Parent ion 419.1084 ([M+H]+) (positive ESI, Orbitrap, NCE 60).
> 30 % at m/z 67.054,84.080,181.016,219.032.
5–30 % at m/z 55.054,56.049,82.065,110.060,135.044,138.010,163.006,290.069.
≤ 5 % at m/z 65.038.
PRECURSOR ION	C20H18ClF2N4O2+
FRAGMENTS	181.016 C8H6ClN2O+; 84.080 C5H10N+; 67.054 C5H7+
DIAGNOSTIC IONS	84.080 = tetrahydropyridinium (piperidine type)
FORMULA	C20H17ClF2N4O2
GROUPS	urea; benzene ring; piperidine; pyrimidine; aryl fluoride; aryl chloride
SMILES	O=C(Nc1ccc(F)cc1F)N1CCC(n2cnc3cc(Cl)ccc3c2=O)CC1
NAME	4-(7-CHLORO-4-OXO-3,4-DIHYDROQUINAZOLIN-3-YL)-N-(2,4-DIFLUOROPHENYL)PIPERIDINE-1-CARBOXAMIDE
